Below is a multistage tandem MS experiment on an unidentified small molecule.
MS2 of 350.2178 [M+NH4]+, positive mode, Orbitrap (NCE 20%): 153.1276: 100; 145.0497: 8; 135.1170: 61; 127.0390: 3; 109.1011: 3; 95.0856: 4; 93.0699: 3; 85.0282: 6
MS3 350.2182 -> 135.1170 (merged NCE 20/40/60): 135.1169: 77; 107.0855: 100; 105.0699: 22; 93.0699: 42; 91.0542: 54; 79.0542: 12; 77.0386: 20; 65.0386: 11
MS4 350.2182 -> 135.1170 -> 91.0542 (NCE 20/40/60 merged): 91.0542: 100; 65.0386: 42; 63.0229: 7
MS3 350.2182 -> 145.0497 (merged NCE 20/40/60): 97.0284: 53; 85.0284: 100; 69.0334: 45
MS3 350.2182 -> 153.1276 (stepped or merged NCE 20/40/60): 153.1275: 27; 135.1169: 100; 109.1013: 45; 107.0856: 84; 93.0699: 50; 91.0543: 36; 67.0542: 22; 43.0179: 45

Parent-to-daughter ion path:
C16H32NO7+ -(C6H17NO7)-> C10H15+ -(C3H8)-> C7H7+
C16H32NO7+ -(C10H23NO3)-> C6H9O4+
C16H32NO7+ -(C6H15NO6)-> C10H17O+
{"formula": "C16H28O7", "class": "Prenol lipids / Terpene glycosides", "smiles": "CC(C)C1=CCC(C)(O)C(OC2OC(CO)C(O)C(O)C2O)C1"}
